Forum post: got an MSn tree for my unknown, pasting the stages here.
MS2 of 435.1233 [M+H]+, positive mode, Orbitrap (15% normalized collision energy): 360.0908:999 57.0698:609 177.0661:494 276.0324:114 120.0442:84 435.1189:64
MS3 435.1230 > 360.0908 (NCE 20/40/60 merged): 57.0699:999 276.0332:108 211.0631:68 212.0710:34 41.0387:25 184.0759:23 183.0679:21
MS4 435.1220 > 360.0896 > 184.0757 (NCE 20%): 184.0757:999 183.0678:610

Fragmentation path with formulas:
C20H23N2O7S+ -(C2H5NO2)-> C18H18NO5S+
What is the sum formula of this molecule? C20H22N2O7S. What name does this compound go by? Sivelestat. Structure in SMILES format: CC(C)(C)C(=O)Oc1ccc(S(=O)(=O)Nc2ccccc2C(=O)NCC(=O)O)cc1.
